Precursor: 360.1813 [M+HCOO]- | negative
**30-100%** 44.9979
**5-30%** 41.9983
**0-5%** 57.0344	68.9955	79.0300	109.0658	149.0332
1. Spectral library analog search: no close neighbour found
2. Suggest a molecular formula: C19H25NO3
3. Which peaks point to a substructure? 41.9983 = cyanate
4. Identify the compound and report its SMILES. CCC(C(=O)NCCC(O)c1cc(C)oc1C)c1ccccc1
5. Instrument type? Orbitrap ID-X
6. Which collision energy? NCE 60
